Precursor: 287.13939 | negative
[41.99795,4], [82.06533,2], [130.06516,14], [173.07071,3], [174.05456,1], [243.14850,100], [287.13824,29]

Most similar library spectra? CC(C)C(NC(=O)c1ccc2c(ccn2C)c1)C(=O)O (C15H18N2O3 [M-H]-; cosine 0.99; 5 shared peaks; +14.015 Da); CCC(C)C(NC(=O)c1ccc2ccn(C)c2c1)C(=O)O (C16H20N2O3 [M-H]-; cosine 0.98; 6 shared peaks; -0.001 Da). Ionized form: [M-H]-. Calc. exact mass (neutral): 288.1474. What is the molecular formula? C16H20N2O3. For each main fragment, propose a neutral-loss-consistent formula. 243.14850 C15H19N2O-, 173.07071 C10H9N2O-, 130.06516 C9H8N-, 41.99795 CNO-. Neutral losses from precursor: CO2 (carbon dioxide) to 243.14850. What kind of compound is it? Carboxylic acids and derivatives. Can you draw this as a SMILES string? n1(C)ccc2cc(C(=O)NC(C(=O)O)C(C)CC)ccc21. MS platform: Orbitrap ID-X. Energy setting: NCE 30.
